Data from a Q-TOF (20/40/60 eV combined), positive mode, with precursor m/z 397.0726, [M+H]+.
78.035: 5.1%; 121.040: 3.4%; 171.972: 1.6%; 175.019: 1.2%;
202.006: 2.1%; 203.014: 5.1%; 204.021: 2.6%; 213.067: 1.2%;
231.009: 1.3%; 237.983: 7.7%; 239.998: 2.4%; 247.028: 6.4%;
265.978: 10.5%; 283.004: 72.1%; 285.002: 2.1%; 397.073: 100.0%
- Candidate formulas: C18H8N10S (-0.2 ppm), C17H9F5N4O2 (+1.9 ppm), C18H18Cl2N2O4 (+2.4 ppm), C11H14ClF5N4O4 (+7.4 ppm); 224 CHNOPSFCl formulas within 10 ppm
- Anyone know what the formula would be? C18H18Cl2N2O4
- Ion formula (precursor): C18H19Cl2N2O4+
- Any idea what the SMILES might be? n1cc(C(=O)NC(C)(C)CCC(=O)O)ccc1Oc1cccc(Cl)c1Cl
- Known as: 4-{[6-(2,3-dichlorophenoxy)pyridin-3-yl]formamido}-4-methylpentanoic acid
